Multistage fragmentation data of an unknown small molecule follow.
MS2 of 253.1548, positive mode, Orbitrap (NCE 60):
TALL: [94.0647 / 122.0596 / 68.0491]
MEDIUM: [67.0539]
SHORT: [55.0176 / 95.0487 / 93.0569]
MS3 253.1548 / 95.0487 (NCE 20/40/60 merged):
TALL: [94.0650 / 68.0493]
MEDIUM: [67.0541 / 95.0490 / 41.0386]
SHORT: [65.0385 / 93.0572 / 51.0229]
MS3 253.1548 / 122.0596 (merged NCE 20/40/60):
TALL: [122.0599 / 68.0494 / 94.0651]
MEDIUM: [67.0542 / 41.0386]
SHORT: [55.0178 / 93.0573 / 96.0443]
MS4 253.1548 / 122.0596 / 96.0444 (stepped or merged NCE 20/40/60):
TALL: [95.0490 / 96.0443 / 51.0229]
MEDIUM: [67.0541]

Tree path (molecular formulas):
C13H21N2O3+, minus C7H14N2O2 gives C6H7O+
C13H21N2O3+, minus C6H13NO2 gives C7H8NO+, minus C2H2 gives C5H6NO+
ADDUCT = [M+H]+
FORMULA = C13H20N2O3
SMILES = OCC1CN(Cc2cnc(C3CC3)o2)CCC1O
